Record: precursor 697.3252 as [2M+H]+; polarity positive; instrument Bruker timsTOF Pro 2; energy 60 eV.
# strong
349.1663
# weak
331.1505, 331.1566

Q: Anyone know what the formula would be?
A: C20H20N4O2
Q: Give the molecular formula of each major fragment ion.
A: 349.1663 C20H21N4O2+
Q: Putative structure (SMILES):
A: Cc1ccc(C(=O)Nc2[nH]nc(C3CC3)c2C)cc1Oc1ccncc1
